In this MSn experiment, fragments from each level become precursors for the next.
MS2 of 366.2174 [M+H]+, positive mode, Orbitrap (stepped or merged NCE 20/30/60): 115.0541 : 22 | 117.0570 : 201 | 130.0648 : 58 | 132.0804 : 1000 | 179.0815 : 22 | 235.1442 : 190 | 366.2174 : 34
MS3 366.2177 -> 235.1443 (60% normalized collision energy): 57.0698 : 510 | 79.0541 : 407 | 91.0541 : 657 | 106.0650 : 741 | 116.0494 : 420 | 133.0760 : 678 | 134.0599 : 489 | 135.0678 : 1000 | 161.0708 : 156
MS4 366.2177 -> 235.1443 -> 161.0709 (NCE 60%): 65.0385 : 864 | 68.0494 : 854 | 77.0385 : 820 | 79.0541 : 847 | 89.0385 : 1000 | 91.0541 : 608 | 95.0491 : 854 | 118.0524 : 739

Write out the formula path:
C22H28N3O2+ -(C9H9N)-> C13H19N2O2+ -(C4H10O)-> C9H9N2O+
Q: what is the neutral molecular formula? C22H27N3O2. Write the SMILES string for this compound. CC(C)CN(C(=O)c1cc(C2CC2)[nH]c(=O)c1)C1CCCc2cccnc21.
